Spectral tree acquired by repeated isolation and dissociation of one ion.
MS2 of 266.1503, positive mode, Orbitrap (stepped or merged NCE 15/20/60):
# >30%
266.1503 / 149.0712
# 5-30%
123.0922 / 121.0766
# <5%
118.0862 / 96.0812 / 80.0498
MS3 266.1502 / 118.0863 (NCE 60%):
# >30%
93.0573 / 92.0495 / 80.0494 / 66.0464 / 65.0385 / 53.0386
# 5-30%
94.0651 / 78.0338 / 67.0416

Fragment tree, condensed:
C13H20N3O3+, minus C8H8N2O gives C5H12NO2+
- Ionization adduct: [M+H]+
- Based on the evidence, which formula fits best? C13H19N3O3
- Proposed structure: Cc1ccc(NC(=O)NC2(CO)CCOC2)c(C)n1
